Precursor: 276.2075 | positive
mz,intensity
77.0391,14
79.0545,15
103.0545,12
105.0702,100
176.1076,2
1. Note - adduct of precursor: [M+H]+
2. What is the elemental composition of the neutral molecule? C16H25N3O
3. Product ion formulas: 105.0702 C8H9+, 103.0545 C8H7+, 79.0545 C6H7+, 77.0391 C6H5+
4. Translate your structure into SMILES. Cc1ccccc1CC(=O)NCCN1CCN(C)CC1
5. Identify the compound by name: 2-(2-methylphenyl)-N-[2-(4-methylpiperazin-1-yl)ethyl]acetamide
6. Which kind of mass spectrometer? Bruker timsTOF Pro 2
7. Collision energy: 60 eV
8. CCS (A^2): 168.1
